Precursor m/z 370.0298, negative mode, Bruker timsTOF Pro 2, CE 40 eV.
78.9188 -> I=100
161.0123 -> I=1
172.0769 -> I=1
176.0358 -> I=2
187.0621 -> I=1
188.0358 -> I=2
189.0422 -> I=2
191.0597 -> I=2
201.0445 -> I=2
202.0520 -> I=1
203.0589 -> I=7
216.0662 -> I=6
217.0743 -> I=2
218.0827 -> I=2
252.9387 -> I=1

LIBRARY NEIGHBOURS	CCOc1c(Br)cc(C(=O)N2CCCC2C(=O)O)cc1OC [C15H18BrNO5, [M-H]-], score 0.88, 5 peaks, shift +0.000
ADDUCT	[M-H]-
FORMULA	C15H18BrNO5
DIAGNOSTIC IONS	78.9188 = bromide
SMILES	CCOc1c(Br)cc(C(=O)N(CC(=O)O)C2CC2)cc1OC
NAME	2-[1-(3-bromo-4-ethoxy-5-methoxyphenyl)-N-cyclopropylformamido]acetic acid
